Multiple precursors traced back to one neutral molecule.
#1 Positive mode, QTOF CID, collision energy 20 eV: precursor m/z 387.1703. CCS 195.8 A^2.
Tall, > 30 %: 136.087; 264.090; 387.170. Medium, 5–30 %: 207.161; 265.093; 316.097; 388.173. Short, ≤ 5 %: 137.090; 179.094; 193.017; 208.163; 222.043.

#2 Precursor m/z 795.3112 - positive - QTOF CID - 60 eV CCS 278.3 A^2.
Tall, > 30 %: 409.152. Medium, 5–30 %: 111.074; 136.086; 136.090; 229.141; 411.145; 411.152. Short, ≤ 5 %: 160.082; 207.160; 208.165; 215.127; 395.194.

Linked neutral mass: 386.1630 from 387.1703 as [M+H]+, 386.1610 from 795.3112 as [2M+Na]+
- Formula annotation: C19H23ClN6O
- Give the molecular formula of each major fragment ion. from the [M+H]+ precursor, 316.097 C15H15ClN5O+, 264.090 C13H15ClN3O+, 207.161 C11H19N4+, 136.087 C7H10N3+
- Structure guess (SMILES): CCCN(Cc1nnc(-c2ccccc2Cl)o1)Cc1nnc(C2CC2)n1C
